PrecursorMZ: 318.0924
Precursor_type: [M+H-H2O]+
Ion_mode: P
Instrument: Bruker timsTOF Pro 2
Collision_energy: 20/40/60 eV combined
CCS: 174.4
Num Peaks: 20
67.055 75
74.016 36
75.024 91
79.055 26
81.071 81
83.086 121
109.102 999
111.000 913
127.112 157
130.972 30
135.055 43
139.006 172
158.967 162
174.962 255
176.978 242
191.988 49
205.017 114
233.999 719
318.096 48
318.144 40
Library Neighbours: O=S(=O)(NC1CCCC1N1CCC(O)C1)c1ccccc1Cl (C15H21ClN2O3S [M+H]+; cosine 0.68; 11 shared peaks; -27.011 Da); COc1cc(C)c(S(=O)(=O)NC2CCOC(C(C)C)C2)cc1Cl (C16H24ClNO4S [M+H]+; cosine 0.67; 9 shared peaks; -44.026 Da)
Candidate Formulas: C12H24ClF2NOS2 (+0.3 ppm), C14H22ClNO4S (-0.4 ppm), C12H18FN3O5S (+1.7 ppm), C10H15ClF5N5 (+6.2 ppm); 76 CHNOPSFCl formulas within 10 ppm
Formula: C14H22ClNO4S
Fragments: 233.999 C8H9ClNO3S+, 111.000 C6H4Cl+, 109.102 C8H13+
Groups: alcohol, sulfonamide, benzene ring, aryl chloride
Smiles: CC(C)(C)C(O)CC(CO)NS(=O)(=O)c1ccccc1Cl
